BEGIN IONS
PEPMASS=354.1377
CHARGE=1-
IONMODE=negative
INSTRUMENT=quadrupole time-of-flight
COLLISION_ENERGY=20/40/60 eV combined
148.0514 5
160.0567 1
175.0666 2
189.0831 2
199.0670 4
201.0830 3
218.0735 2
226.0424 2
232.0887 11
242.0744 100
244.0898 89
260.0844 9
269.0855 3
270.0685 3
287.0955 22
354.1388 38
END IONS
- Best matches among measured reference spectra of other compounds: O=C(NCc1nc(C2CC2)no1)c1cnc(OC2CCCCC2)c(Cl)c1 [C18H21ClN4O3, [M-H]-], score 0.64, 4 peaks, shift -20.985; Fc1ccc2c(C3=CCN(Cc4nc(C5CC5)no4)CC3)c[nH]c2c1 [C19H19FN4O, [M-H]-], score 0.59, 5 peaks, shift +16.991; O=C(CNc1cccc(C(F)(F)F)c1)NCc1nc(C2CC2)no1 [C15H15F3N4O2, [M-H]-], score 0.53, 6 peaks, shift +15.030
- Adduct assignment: [M-H]-
- Formulas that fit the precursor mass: C18H18FN5O2 (+1.5 ppm), C14H27Cl2N3O3 (+5.7 ppm), C12H23ClFN5O4 (+7.6 ppm), C20H21NO5 (+8.5 ppm); 58 CHNOPSFCl formulas within 10 ppm
- Which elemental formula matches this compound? C18H18FN5O2
- Assign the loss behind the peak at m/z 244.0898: C5H6N2O
- Top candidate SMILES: Cc1nn(-c2ccc(F)cc2)c(C)c1C(=O)NCc1nc(C2CC2)no1
